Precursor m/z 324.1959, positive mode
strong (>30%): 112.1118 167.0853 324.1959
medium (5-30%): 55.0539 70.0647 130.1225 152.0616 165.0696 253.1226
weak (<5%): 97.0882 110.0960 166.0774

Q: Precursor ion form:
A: [M+H]+
Q: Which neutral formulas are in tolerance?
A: C12H27FN5O2P (-0.1 ppm), C21H25NO2 (+0.3 ppm), C16H28F3NS (-2.6 ppm); 11 CHNOPSFCl formulas within 5 ppm
Q: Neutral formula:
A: C21H25NO2
Q: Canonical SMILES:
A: CC(CN1CCCC1)OC(=O)C(c1ccccc1)c1ccccc1
Q: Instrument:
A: Orbitrap ID-X
Q: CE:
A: NCE 20/30/60 merged
